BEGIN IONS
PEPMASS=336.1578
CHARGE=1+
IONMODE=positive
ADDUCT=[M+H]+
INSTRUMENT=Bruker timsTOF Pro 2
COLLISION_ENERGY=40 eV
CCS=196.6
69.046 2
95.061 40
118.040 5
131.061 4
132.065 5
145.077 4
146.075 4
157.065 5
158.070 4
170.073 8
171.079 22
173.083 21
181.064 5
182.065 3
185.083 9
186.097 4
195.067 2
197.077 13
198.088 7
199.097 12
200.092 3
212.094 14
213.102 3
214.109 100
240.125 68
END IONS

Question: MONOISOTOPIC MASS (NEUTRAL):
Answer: 335.1495
Question: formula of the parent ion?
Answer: C17H18N7O+
Question: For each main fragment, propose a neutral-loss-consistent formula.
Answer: 170.073 C10H8N3+; 118.040 C6H4N3+; 95.061 C5H7N2+
Question: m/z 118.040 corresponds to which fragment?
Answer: C6H4N3+
Question: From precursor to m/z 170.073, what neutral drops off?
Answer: C7H10N4O
Question: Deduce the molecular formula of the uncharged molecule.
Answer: C17H17N7O
Question: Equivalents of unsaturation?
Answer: 13
Question: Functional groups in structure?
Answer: pyridine; imidazole; pyrazole
Question: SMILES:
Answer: Cc1cc(C)n(-c2ccc(-c3noc(C(C)n4ccnc4)n3)cn2)n1
